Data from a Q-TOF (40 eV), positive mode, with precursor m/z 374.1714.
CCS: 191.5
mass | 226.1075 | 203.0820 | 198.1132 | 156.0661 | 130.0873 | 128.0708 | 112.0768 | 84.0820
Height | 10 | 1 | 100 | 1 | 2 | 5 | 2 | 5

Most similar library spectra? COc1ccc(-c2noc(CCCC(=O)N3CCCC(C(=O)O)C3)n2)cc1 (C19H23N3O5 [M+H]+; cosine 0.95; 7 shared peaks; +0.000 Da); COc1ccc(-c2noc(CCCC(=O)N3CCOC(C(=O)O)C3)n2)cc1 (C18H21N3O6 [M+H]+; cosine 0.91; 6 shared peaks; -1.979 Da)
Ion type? [M+H]+
Formulas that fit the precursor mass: C19H23N3O5 (+0.9 ppm), C18H26F2NO3P (+6.1 ppm), C24H23NO3 (-9.8 ppm); 76 CHNOPSFCl formulas within 10 ppm
Neutral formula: C19H23N3O5
Major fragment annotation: 198.1132 C10H16NO3+; 128.0708 C6H10NO2+; 84.0820 C5H10N+
2D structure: COc1ccc(-c2noc(CCCC(=O)N3CCC(C)(C(=O)O)C3)n2)cc1
